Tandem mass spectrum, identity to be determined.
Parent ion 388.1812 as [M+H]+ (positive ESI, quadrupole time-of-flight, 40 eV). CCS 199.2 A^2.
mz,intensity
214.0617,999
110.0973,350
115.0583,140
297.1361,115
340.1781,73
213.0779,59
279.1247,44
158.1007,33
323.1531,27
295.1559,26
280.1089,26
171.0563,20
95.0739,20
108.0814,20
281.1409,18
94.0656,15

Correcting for [M+H]+, the parent compound comes out at 388.1812 - 1.0073 = 387.1739 Da.
Elemental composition C19H25N5O2S (+2.7 ppm, RDBE 10), picked from 80 formulas within 10 ppm.
Proposed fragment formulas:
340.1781 C18H22N5O2+, loss of methanethiol (CH4S)
297.1361 C16H17N4O2+, loss of C3H9NS
279.1247 C16H15N4O+, loss of C3H11NOS
214.0617 C11H8N3O2+, loss of C8H18N2S
213.0779 C11H9N4O+, loss of C8H17NOS
115.0583 C6H11S+, loss of C13H15N5O2
110.0973 C7H12N+, loss of C12H14N4O2S
Structural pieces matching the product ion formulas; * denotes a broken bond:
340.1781 *C1(CNC(=O)c2cc(C(N)=O)n(-c3ccccc3)n2)CCN(C)CC1
214.0617 *C(=O)c1cc(C(N)=O)n(-c2ccccc2)n1
110.0973 *CC1(*)CCN(C)CC1
So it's n1(-c2ccccc2)nc(C(=O)NCC2(SC)CCN(C)CC2)cc1C(N)=O, which fits C19H25N5O2S.
